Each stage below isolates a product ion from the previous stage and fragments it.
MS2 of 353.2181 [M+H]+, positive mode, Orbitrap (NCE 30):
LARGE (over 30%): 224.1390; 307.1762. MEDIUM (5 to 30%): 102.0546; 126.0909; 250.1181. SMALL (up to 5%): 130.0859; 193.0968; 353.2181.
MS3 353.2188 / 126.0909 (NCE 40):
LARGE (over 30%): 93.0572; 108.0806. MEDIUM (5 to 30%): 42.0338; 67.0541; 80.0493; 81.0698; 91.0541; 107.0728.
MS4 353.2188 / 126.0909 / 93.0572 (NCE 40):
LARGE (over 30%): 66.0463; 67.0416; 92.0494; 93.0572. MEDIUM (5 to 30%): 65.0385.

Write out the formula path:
C17H29N4O4+, minus C10H17N3O3 gives C7H12NO+, minus CH5O gives C6H7N+
Question: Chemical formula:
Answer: C17H28N4O4
Question: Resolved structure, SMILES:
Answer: CCOCCCNC(=O)N1CC(c2nc(C)no2)C2(CCOCC2)C1
Question: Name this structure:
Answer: N-(3-ethoxypropyl)-4-(3-methyl-1,2,4-oxadiazol-5-yl)-8-oxa-2-azaspiro[4.5]decane-2-carboxamide
